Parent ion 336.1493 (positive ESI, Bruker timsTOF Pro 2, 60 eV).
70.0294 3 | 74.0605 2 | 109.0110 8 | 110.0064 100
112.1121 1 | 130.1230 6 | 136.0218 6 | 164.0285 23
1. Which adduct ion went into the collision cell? [M+H]+
2. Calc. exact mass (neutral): 335.1416
3. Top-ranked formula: C15H21N5O2S
4. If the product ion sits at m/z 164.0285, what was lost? C8H16N2O2
5. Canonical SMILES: C(CC)C1CN(C(=O)NCc2nc(-c3cccs3)n[nH]2)CCO1
6. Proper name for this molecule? 2-propyl-N-{[3-(thiophen-2-yl)-1H-1,2,4-triazol-5-yl]methyl}morpholine-4-carboxamide
